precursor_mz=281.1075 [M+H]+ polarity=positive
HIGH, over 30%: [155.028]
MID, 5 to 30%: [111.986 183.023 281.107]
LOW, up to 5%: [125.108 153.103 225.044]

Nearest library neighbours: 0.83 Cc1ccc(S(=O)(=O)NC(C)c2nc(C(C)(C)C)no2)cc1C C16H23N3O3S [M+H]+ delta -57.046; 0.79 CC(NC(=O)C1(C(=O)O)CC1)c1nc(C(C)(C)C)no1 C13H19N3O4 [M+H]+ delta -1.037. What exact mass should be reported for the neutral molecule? 280.0994. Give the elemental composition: C12H16N4O2S. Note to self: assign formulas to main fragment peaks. 155.028 C6H7N2OS+; 153.103 C8H13N2O+; 125.108 C7H13N2+; 111.986 C4H2NOS+. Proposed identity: N-[1-(3-tert-butyl-1,2,4-oxadiazol-5-yl)ethyl]-1,3-thiazole-4-carboxamide. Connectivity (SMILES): CC(NC(=O)c1cscn1)c1nc(C(C)(C)C)no1. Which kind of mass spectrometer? Bruker timsTOF Pro 2. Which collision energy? 20 eV. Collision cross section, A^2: 163.4.
